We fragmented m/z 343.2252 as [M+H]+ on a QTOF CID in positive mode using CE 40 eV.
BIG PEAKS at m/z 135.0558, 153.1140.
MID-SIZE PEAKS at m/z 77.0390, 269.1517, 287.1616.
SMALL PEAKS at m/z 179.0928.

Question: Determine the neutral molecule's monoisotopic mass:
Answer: 342.2168
Question: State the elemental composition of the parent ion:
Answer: C18H27N6O+
Question: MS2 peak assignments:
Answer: 287.1616 C14H19N6O+; 269.1517 C14H17N6+; 153.1140 C7H13N4+; 135.0558 C7H7N2O+
Question: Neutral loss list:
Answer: C4H8 (butene) to 287.1616
Question: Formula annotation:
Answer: C18H26N6O
Question: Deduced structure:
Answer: n1nc(NC(=O)c2cc(C3CC3)n(C(C)(C)C)n2)[nH]c1C1CCCC1
